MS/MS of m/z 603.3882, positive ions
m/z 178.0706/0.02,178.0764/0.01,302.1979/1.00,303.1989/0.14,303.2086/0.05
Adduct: [2M+H]+
Formula: C16H23N5O
Fragments: 302.1979 C16H24N5O+
Name: N-(cyclooctylmethyl)-7-methyl-[1,2,4]triazolo[1,5-a]pyrimidine-2-carboxamide
Smiles: Cc1ccnc2nc(C(=O)NCC3CCCCCCC3)nn12
Instrument: Bruker timsTOF Pro 2
Collision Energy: 40 eV
Ccs: 251.0
